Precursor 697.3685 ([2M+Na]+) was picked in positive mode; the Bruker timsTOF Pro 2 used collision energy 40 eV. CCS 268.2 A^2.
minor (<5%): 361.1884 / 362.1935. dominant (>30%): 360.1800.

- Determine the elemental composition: C19H23N5O
- Which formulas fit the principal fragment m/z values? 360.1800 C19H23N5NaO+
